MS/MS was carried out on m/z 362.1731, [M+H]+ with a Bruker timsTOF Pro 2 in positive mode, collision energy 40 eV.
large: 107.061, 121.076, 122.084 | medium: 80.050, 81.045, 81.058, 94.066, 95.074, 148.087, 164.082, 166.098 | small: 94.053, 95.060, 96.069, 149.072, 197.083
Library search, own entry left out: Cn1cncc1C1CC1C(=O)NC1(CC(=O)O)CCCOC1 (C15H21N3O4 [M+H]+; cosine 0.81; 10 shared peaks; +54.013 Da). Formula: C19H19N7O. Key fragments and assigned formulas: 148.087 C8H10N3+; 122.084 C7H10N2+; 121.076 C7H9N2+; 107.061 C6H7N2+; 81.045 C4H5N2+. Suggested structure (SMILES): Cn1cncc1C1CC1C(=O)Nc1n[nH]c2c1c(-c1ccccc1)nn2C.
